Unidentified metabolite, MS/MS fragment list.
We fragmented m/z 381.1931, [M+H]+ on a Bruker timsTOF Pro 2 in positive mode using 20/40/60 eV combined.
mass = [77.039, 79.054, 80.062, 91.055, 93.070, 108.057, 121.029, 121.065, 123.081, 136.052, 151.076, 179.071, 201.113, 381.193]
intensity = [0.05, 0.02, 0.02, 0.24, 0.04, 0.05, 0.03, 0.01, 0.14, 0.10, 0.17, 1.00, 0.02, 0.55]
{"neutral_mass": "380.1848", "precursor_ion": "C21H25N4O3+", "fragments": "179.071 C10H11O3+, 151.076 C9H11O2+, 91.055 C7H7+", "diagnostic_ions": "77.039 = phenyl", "formula": "C21H24N4O3", "rdbe": "12", "groups": "amide, methoxy, benzene ring, pyridine, piperidine", "smiles": "c1(OC)cc(C(=O)N2CCC(c3nnc4ccccn34)CC2)cc(OC)c1C"}
